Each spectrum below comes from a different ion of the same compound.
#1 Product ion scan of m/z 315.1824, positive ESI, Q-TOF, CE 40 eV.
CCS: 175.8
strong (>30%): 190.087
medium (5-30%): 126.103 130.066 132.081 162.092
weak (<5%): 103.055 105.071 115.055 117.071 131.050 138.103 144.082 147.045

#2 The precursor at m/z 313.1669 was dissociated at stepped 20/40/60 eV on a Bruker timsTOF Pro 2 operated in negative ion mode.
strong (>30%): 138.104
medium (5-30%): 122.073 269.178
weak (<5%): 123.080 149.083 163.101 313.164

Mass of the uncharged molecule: 314.1751 from 315.1824 as [M+H]+; 314.1742 from 313.1669 as [M-H]-.
Which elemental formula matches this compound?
C17H22N4O2
Which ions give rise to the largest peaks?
from the [M+H]+ precursor, 190.087 C11H12NO2+, 162.092 C10H12NO+, 132.081 C9H10N+, 130.066 C9H8N+, 126.103 C6H12N3+
Which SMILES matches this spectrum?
CC(C)c1nnc(CN2Cc3ccccc3C(C(=O)O)C2)n1C
Which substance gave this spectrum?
2-{[4-methyl-5-(propan-2-yl)-4H-1,2,4-triazol-3-yl]methyl}-1,2,3,4-tetrahydroisoquinoline-4-carboxylic acid
